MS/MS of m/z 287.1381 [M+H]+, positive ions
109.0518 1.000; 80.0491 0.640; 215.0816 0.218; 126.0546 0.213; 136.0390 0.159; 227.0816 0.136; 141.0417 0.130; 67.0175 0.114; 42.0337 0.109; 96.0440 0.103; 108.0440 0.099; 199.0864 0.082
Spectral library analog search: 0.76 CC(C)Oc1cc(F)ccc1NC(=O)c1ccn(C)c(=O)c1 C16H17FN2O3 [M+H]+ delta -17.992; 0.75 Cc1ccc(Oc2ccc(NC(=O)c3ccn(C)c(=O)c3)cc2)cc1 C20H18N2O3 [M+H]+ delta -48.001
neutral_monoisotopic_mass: 286.1317
Top-ranked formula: C16H18N2O3
Annotated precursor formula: C16H19N2O3+
Best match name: 1-methyl-2-oxo-N-[2-(propan-2-yloxy)phenyl]-1,2-dihydropyridine-4-carboxamide
SMILES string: CC(C)Oc1ccccc1NC(=O)c1ccn(C)c(=O)c1
Which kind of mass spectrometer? Orbitrap ID-X
Collision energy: 60% (normalized)
